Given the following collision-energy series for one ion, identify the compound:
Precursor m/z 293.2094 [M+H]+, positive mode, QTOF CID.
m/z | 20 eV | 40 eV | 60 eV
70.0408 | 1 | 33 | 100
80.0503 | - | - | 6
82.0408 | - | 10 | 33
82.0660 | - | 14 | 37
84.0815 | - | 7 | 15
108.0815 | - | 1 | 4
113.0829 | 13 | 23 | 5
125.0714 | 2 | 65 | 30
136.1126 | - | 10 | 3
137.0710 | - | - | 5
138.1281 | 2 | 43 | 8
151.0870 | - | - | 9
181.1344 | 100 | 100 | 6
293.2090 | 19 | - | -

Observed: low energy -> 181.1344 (C10H17N2O+) base peak; high energy -> 70.0408 (C2H4N3+) base peak.
{"fragments": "181.1344 C10H17N2O+, 138.1281 C9H16N+, 125.0714 C6H9N2O+, 113.0829 C4H9N4+, 84.0815 C5H10N+, 82.0660 C5H8N+, 82.0408 C3H4N3+, 70.0408 C2H4N3+", "formula": "C14H24N6O", "smiles": "CC(=C)CN1CCC(NC(=O)N(C)Cc2nnc[nH]2)CC1"}
